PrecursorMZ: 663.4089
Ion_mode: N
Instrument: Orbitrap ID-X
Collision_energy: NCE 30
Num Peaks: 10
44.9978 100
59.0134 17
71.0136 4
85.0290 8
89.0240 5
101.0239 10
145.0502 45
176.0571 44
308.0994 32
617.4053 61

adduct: [M+HCOO]-
neutral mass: 618.4132
precursor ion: C37H59O10-
fragments: 617.4053 C36H57O8-, 145.0502 C6H9O4-, 101.0239 C4H5O3-, 89.0240 C3H5O3-, 85.0290 C4H5O2-, 71.0136 C3H3O2-, 59.0134 C2H3O2-, 44.9978 CHO2-
neutral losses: CH2O2 (formic acid from the adduct) to 617.4053
diagnostic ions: 59.0134 = acetate or sugar cross-ring ion
formula: C36H58O8
rdbe: 8
class: Lipids and lipid-like molecules > Prenol lipids
np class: Terpenoids / Triterpenoids
groups: alcohol; glycoside
smiles: CC1OC(OC2CCC3(C)C(CCC4(C)C3C=CC3=C5CC(C)(C)CCC5(CO)C(O)CC34C)C2(C)CO)C(O)C(O)C1O
name: Prosapogenin D
